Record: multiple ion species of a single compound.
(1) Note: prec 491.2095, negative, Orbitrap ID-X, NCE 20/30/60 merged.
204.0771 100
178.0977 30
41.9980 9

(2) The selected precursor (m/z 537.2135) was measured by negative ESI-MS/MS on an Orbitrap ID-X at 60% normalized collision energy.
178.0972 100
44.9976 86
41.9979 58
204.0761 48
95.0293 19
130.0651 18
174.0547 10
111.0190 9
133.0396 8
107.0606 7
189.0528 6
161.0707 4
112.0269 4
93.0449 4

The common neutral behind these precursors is 492.2168 from 491.2095 as [M-H]-; 492.2153 from 537.2135 as [M+HCOO]-.
Identify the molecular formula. C27H29FN4O4. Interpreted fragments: from the [M+HCOO]- precursor, 204.0761 C10H10N3O2-, 178.0972 C9H12N3O-, 130.0651 C9H8N-, 95.0293 C6H4F-, 41.9979 CNO-. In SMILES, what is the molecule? COc1cc2c(cc1OC)C(c1ccc(F)cc1)N(C(=O)NC(C)C(=O)NCc1ccccn1)CC2.
